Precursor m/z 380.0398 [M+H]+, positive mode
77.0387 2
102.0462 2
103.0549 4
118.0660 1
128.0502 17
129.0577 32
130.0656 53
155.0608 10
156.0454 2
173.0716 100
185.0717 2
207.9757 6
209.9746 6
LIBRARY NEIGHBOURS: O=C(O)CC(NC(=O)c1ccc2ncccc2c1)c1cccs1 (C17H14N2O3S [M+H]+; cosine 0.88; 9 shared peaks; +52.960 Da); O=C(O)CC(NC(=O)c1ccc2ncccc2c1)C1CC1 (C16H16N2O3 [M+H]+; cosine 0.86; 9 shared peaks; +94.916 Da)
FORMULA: C19H14BrN3O
FRAGMENTS: 173.0716 C10H9N2O+; 155.0608 C10H7N2+; 130.0656 C9H8N+; 129.0577 C9H7N+; 128.0502 C9H6N+
GROUPS: amide; benzene ring; pyridine; indole; aryl bromide
SMILES: O=C(NCc1cc2cc(Br)ccc2[nH]1)c1ccc2ncccc2c1
INSTRUMENT: Bruker timsTOF Pro 2
COLLISION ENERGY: 60 eV
CCS: 191.8
